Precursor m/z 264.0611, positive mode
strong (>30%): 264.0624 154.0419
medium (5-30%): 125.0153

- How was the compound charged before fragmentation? [M+H]+
- Which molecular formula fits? C14H14ClNS
- Any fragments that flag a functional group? 125.0153 = chlorobenzyl
- Compute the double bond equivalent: 8
- Compound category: Organoheterocyclic compounds / Thienopyridines
- Tentative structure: Clc1ccccc1CN1CCc2sccc2C1
- Identify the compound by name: ticlopidine
- MS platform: Orbitrap ID-X
- Energy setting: NCE 20%
